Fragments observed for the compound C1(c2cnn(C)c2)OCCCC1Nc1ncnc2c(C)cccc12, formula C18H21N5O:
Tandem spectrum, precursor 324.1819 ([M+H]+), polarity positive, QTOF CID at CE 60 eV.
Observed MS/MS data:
big peaks (above 30% of base peak) at m/z 95.0609 [C5H7N2+] / 143.0610 [C9H7N2+].
mid-size peaks (5-30%) at m/z 82.0654 [C5H8N+] / 109.0404 [C5H5N2O+] / 109.0766 [C6H9N2+] / 116.0500 [C8H6N+] / 123.0559 [C6H7N2O+] / 137.0716 [C7H9N2O+] / 160.0875 [C9H10N3+].
small peaks (below 5%) at m/z 68.0499 [C4H6N+] / 83.0609 [C4H7N2+] / 89.0391 / 121.0763 [C7H9N2+] / 142.0540 [C9H6N2+] / 145.0760 [C9H9N2+] / 165.1034 [C9H13N2O+].
Ion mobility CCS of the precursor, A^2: 178.1
